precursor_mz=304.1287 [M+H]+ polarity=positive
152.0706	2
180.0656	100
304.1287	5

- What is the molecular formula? C15H17N3O4
- Exercise: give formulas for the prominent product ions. 180.0656 C9H10NO3+
- Proposed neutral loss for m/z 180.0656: C6H8N2O
- What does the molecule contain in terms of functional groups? amide, methoxy, pyridine
- Molecular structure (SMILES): COc1ccc(NC(=O)Cn2cc(OC)c(=O)cc2C)cn1
- MS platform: Orbitrap ID-X
- CE: NCE 15%
